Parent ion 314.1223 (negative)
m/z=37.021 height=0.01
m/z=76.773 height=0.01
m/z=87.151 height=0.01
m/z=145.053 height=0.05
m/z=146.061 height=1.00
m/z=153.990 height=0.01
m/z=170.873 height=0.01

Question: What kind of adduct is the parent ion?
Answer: [M-H]-
Question: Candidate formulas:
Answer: C18H21NO2S (+0.9 ppm), C10H17N7O5 (+1.5 ppm), C15H25NO2S2 (-9.8 ppm); 41 CHNOPSFCl formulas within 10 ppm
Question: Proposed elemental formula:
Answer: C18H21NO2S
Question: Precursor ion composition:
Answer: C18H20NO2S-
Question: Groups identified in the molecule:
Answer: amide, benzene ring
Question: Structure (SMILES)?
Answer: Cc1cccc(CC(=O)Nc2cccc(CS(C)=O)c2C)c1
Question: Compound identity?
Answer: N-[3-(methanesulfinylmethyl)-2-methylphenyl]-2-(3-methylphenyl)acetamide
Question: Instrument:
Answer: Bruker timsTOF Pro 2
Question: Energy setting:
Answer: 40 eV
Question: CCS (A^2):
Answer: 191.1
